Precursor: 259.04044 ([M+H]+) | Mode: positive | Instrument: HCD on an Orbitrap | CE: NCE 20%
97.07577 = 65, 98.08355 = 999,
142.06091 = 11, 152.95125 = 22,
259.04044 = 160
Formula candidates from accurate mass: C11H12Cl2N2O (+1.9 ppm), C12H9F3OS (+2.1 ppm), C10H12ClN2O2P (+2.6 ppm), C8H11N4O2PS (-3.4 ppm), C6H11FN2O6S (+3.8 ppm); 19 CHNOPSFCl formulas within 5 ppm
Which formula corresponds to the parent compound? C11H12Cl2N2O
Precursor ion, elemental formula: C11H13Cl2N2O+
double_bond_equivalents: 6
Proposed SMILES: CC(Oc1c(Cl)cccc1Cl)C1=NCCN1
Known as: Lofexidine
